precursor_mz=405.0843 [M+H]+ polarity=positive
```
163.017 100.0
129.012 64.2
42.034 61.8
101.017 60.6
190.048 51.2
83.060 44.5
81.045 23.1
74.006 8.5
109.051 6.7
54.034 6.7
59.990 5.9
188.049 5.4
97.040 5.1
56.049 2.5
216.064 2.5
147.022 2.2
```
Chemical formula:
C15H15F3N4O4S
Determine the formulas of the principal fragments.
190.048 C8H7F3NO+, 163.017 C4H7N2O3S+, 129.012 C4H5N2OS+, 101.017 C3H5N2S+, 83.060 C4H7N2+, 81.045 C4H5N2+, 74.006 C2H4NS+, 42.034 C2H4N+
Give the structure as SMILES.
C1CN(c2cccc(OC(F)(F)F)c2)C(=O)C1NS(=O)(=O)c1cn(C)cn1
Best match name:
1-methyl-N-{2-oxo-1-[3-(trifluoromethoxy)phenyl]pyrrolidin-3-yl}-1H-imidazole-4-sulfonamide
Instrument:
Orbitrap ID-X
Energy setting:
NCE 60
